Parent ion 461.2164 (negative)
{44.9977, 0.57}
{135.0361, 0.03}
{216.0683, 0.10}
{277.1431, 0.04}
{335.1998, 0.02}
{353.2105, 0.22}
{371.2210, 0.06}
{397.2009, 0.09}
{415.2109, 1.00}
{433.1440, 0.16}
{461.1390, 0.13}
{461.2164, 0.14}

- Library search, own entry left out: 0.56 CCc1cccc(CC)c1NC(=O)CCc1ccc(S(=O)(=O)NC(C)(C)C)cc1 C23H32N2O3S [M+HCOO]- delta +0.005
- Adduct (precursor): [M+HCOO]-
- Candidate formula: C24H32O6
- How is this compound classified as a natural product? Terpenoids / Steroids
- Structure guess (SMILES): CC12CCC(O)CC1CCC1C2C(O)C(=O)C2(C)C(c3ccc(=O)oc3)CCC12O
- Name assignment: Arenobufagin
- Top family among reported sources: Bufonidae
- Instrument: Orbitrap ID-X, MSn scans merged into one pseudo-MS2
- CE: stepped or merged NCE 20/30/40/60
